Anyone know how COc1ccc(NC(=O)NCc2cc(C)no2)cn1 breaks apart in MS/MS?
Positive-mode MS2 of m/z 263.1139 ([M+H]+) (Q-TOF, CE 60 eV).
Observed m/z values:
[64.019,3%] / [76.019,13%] / [80.037,44%] / [82.053,19%] / [91.030,44%] / [93.045,3%] / [96.045,2%] / [108.032,100%] / [110.048,16%] / [119.024,70%] / [136.027,60%] / [151.051,18%]
Collision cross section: 161.1
